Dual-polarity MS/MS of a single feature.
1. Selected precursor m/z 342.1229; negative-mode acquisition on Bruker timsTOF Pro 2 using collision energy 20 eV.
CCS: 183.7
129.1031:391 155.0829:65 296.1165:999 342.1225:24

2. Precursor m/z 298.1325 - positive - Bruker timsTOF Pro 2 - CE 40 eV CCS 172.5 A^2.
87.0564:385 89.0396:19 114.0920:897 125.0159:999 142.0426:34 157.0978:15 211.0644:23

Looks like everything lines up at 297.1247 from 342.1229 as [M+HCOO]-; 297.1252 from 298.1325 as [M+H]+ neutral.
1. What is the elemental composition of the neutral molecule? C14H20ClN3O2
2. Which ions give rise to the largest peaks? from the [M+H]+ precursor, 142.0426 C7H9ClN+, 125.0159 C7H6Cl+, 114.0920 C6H12NO+, 87.0564 C3H7N2O+
3. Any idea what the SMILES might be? CC(C)C(=O)NCCNC(=O)NCc1ccccc1Cl
4. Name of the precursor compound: N-[2-({[(2-chlorophenyl)methyl]carbamoyl}amino)ethyl]-2-methylpropanamide
